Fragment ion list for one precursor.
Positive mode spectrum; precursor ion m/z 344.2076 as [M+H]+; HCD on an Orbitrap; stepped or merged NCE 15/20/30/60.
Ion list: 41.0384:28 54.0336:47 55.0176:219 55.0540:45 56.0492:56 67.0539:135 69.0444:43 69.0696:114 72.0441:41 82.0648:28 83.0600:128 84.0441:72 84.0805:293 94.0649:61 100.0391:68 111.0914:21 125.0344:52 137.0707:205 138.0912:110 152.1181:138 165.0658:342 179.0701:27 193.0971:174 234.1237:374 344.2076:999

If [M+H]+ is correct, the neutral compound is 344.2076 - 1.0073 = 343.2003 Da.
Within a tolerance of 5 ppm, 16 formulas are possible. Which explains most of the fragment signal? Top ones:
C13H26ClN9 +1.0 ppm, 72%
C18H25N5O2 -1.5 ppm, 99%
C15H26FN5O3 -4.8 ppm, 87%
We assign C18H25N5O2, which fits the MS/MS peaks best (-1.5 ppm; RDBE = 9).
Identify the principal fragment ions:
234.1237 C12H16N3O2+, loss of C6H10N2
193.0971 C10H13N2O2+, loss of C8H13N3
165.0658 C8H9N2O2+, loss of C10H17N3
152.1181 C8H14N3+, loss of C10H12N2O2
137.0707 C7H9N2O+, loss of C11H17N3O
84.0805 C5H10N+, loss of C13H16N4O2; tetrahydropyridinium (piperidine type)
83.0600 C4H7N2+, loss of C14H19N3O2
67.0539 C5H7+, loss of C13H19N5O2
55.0176 C3H3O+, loss of C15H23N5O
Cleavage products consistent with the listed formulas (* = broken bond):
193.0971 *C(=O)CCc1nc(C2CCCC2)no1
152.1181 *N1CCC(n2cccn2)CC1
137.0707 *c1nc(C2CCCC2)no1
84.0805 *C1CCN(*)CC1
Best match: O=C(CCc1nc(C2CCCC2)no1)N1CCC(n2cccn2)CC1 [C18H25N5O2]
